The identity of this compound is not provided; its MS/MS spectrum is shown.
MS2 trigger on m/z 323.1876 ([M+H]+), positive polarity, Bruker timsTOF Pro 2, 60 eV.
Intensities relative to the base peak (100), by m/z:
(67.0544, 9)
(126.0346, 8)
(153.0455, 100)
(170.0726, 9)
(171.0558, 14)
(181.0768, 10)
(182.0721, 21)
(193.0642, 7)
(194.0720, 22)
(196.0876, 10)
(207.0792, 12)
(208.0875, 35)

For [M+H]+ the neutral molecule weighs 323.1876 - 1.0073 = 322.1803.
The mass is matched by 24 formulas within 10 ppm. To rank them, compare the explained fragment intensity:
C19H22N4O +3.0 ppm, 100%
C9H20F2N10O +4.2 ppm, 90%
C11H26N6O3S +5.0 ppm, 41%
C12H19FN10 +7.8 ppm, 31%
Most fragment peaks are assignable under C19H22N4O, so it is kept (+3.0 ppm, RDBE 11).
Observed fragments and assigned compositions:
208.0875 C13H10N3+, loss of C6H13NO
196.0876 C12H10N3+, loss of C7H13NO
194.0720 C12H8N3+, loss of C7H15NO
182.0721 C11H8N3+, loss of C8H15NO
181.0768 C12H9N2+, loss of C7H14N2O
170.0726 C10H8N3+, loss of C9H15NO
153.0455 C10H5N2+, loss of C9H18N2O
126.0346 C9H4N+, loss of C10H19N3O
67.0544 C5H7+, loss of C14H16N4O
Rough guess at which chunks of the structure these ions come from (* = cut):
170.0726 *N(*)c1cc(C#N)c2ccccc2n1
153.0455 *c1cc(C#N)c2ccccc2n1
126.0346 *c1cc(*)c2ccccc2n1
The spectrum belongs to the C19H22N4O compound CCCNC(=O)C1CCCN(c2cc(C#N)c3ccccc3n2)C1.
Stereo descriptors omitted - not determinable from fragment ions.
